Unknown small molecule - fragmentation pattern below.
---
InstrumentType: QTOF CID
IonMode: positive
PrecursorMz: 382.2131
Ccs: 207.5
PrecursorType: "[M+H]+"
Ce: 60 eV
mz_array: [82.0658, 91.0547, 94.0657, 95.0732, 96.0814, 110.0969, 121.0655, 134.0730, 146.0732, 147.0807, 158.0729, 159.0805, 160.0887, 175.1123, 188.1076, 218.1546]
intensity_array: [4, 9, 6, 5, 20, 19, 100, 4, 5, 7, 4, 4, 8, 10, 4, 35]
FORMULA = C22H27N3O3
SMILES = c1(CN2CCC(Cc3ccc(OC)cc3)CC2)nnc(-c2cc(C)oc2C)o1
